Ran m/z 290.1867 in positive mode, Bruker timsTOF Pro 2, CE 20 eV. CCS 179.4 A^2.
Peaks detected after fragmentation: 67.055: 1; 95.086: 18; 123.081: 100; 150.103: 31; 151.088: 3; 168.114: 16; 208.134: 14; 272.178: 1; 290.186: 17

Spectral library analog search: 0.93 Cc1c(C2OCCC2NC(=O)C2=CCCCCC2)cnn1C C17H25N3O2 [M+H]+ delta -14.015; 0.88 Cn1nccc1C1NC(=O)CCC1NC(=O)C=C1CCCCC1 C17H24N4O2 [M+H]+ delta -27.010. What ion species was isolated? [M+H]+. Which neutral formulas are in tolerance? C16H23N3O2 (+1.4 ppm), C15H28ClNO2 (-5.0 ppm), C11H23F4N3O (+5.9 ppm), C14H22F3N3 (+9.8 ppm); 9 CHNOPSFCl formulas within 10 ppm. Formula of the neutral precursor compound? C16H23N3O2. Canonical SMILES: Cn1cc(C2OCCC2NC(=O)C2=CCCCCC2)cn1. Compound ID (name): N-[(2R,3S)-2-(1-methyl-1H-pyrazol-4-yl)oxolan-3-yl]cyclohept-1-ene-1-carboxamide.
